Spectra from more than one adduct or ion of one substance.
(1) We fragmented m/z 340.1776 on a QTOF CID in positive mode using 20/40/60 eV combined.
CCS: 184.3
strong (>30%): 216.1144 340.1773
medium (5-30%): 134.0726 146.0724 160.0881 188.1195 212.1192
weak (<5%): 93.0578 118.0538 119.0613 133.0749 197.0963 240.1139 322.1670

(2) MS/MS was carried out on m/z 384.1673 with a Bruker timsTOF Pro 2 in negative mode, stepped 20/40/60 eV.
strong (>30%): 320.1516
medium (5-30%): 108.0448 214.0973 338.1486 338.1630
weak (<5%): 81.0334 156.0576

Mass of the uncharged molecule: 339.1703 from 340.1776 as [M+H]+, 339.1691 from 384.1673 as [M+HCOO]-.
FORMULA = C18H21N5O2
FRAGMENTS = from the [M+H]+ precursor, 216.1144 C12H14N3O+; 212.1192 C13H14N3+; 160.0881 C9H10N3+; 146.0724 C8H8N3+; 134.0726 C7H8N3+
SMILES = Cc1cc(N2CCCC(O)(Cc3nc(C4CC4)no3)C2)c(C#N)cn1
